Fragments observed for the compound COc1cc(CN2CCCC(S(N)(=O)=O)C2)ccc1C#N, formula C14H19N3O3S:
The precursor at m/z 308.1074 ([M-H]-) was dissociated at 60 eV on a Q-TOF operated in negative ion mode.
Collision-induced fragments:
(61.9708; 0.218) <NOS->
(63.9647; 0.073)
(78.9725; 0.304) <HNO2S->
(79.9824; 1.000) <H2NO2S->
(90.0363; 0.052) <C6H4N->
(131.0371; 0.229) <C8H5NO->
(131.0415; 0.051) <C5H9NOS->
(144.0460; 0.067) <C9H6NO->
